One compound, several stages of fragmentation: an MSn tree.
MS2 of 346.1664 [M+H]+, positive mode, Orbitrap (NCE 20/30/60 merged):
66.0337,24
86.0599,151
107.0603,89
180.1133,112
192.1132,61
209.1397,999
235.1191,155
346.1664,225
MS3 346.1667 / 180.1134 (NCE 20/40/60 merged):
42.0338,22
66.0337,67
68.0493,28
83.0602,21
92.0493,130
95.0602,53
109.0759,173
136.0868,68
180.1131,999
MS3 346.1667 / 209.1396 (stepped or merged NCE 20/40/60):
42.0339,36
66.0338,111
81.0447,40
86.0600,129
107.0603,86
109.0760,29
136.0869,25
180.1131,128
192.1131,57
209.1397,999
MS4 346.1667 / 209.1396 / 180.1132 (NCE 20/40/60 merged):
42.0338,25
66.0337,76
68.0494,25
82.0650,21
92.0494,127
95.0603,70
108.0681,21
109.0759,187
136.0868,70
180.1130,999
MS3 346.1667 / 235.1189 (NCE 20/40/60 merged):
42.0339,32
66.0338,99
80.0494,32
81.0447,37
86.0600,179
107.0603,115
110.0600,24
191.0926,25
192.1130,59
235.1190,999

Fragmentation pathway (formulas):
C17H21FN5O2+, minus C8H7FN2O gives C9H14N3O+
C17H21FN5O2+, minus C7H4FNO gives C10H17N4O+, minus CH3N gives C9H14N3O+
C17H21FN5O2+, minus C6H6FN gives C11H15N4O2+
What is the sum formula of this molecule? C17H20FN5O2
Structure, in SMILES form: Cc1cc(N2CCOCC2)nc(CNC(=O)Nc2ccccc2F)n1
